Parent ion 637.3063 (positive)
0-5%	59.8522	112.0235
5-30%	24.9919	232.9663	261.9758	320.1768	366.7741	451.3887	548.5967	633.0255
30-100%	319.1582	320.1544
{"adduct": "[2M+H]+", "formula": "C16H19FN4O2", "instrument": "Bruker timsTOF Pro 2", "collision_energy": "40 eV", "ccs": "228.7"}
